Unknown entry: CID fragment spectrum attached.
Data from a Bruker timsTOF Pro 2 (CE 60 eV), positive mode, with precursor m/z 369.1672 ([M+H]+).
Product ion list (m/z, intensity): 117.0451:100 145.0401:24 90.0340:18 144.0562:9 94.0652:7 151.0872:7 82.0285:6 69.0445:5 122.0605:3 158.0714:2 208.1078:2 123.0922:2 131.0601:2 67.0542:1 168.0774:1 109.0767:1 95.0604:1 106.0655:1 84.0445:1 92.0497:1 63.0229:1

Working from [M+H]+: M = 369.1672 - 1.0073 = 368.1599 Da.
Formula: C18H20N6O3, +0.6 ppm, RDBE 12 (one of 80 candidates at 10 ppm).
Peak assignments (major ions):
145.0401 C8H5N2O+, loss of C10H16N4O2
144.0562 C8H6N3+, loss of C10H15N3O3
117.0451 C7H5N2+, loss of C11H16N4O3
82.0285 C4H4NO+, loss of C14H17N5O2
Bond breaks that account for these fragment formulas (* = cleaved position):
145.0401 *C(=O)c1cc2cccn2cn1
117.0451 *c1cc2cccn2cn1
Final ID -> Cn1c(N2CCC(NC(=O)c3cc4cccn4cn3)C2)cc(=O)n(C)c1=O | C18H20N6O3
Isomers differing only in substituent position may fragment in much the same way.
